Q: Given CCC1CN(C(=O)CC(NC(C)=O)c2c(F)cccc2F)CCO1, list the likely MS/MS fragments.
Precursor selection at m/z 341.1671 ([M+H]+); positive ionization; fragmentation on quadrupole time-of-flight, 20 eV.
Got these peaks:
[116.1078, 464] [C6H14NO+] [142.0471, 194] [C7H6F2N+] [142.0869, 144] [C7H12NO2+] [167.0311, 250] [C9H5F2O+] [184.0575, 999] [C9H8F2NO+] [226.0680, 878] [C11H10F2NO2+] [282.1308, 110] [C15H18F2NO2+] [341.1681, 264] [C17H23F2N2O3+]
